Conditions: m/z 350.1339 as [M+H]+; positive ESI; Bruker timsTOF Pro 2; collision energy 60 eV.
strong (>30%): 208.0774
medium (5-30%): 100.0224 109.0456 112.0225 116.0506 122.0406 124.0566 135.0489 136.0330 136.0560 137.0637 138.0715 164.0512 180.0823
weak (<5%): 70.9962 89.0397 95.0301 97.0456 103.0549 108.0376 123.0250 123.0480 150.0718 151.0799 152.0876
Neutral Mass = 349.1260
Precursor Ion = C17H21FN3O2S+
Fragments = 208.0774 C11H11FNO2+, 180.0823 C10H11FNO+, 164.0512 C9H7FNO+, 136.0560 C8H7FN+, 109.0456 C7H6F+
Formula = C17H20FN3O2S
Smiles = Cc1ncc(CN(C)C(=O)c2ccc(N3CCOCC3)c(F)c2)s1
